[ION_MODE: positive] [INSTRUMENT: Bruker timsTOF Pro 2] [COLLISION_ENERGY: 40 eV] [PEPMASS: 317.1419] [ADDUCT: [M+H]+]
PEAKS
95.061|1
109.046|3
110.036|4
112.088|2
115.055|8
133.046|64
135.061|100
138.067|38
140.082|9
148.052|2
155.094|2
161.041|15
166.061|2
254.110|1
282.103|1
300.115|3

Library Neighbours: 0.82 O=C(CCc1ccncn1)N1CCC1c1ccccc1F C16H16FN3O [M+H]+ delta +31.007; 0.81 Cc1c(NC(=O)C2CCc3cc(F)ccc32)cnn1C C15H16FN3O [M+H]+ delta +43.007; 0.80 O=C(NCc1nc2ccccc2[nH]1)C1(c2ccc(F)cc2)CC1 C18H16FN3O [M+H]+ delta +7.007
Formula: C16H17FN4O2
Fragments: 161.041 C10H6FO+, 135.061 C9H8F+, 133.046 C9H6F+
Smiles: CCn1cc(NC(=O)C2CCc3cc(F)ccc32)c(C(N)=O)n1
Name: 1-ethyl-4-(5-fluoro-2,3-dihydro-1H-indene-1-amido)-1H-pyrazole-3-carboxamide
